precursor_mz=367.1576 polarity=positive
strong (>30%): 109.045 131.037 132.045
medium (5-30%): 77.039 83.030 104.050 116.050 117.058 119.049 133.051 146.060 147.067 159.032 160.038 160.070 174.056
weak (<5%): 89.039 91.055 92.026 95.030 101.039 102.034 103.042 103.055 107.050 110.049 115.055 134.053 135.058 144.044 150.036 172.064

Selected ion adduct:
[M+H]+
Composition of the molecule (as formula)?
C20H19FN4O2
Which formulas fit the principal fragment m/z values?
147.067 C7H7N4+, 133.051 C6H5N4+, 109.045 C7H6F+, 107.050 C7H7O+, 89.039 C7H5+
Loss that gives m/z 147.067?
C13H13FO2
Substructure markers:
109.045 = fluorobenzyl
Which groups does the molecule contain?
amide, methoxy, benzene ring, aryl fluoride
Report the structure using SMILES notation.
COc1cccc(-n2cc(C(=O)N3CC(C)(c4ccccc4F)C3)nn2)c1
Instrument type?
Bruker timsTOF Pro 2
Collision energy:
60 eV
CCS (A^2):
192.2
